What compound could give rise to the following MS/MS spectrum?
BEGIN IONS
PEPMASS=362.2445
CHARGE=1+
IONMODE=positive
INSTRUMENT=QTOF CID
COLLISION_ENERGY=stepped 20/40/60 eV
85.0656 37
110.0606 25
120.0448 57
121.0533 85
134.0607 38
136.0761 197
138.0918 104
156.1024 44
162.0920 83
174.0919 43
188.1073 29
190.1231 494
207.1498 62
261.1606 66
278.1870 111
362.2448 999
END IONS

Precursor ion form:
[M+H]+
Formula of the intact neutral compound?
C20H31N3O3
Structure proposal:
O(C)c1ccccc1N1CCC(NC(=O)CCNC(=O)CC(C)C)CC1
Give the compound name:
N-(2-{[1-(2-methoxyphenyl)piperidin-4-yl]carbamoyl}ethyl)-3-methylbutanamide
